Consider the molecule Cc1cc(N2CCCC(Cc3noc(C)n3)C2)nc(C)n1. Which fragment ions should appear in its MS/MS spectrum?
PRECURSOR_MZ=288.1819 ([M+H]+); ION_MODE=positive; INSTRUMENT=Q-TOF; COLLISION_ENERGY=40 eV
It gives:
Major:
136.088 [C7H10N3+], 150.103 [C8H12N3+], 190.135 [C11H16N3+], 204.150 [C12H18N3+], 231.161, 246.173 [C13H20N5+], 288.183 [C15H22N5O+]
Moderate:
137.097, 162.104 [C9H12N3+], 176.120 [C10H14N3+], 202.135 [C12H16N3+]
CCS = 168.9
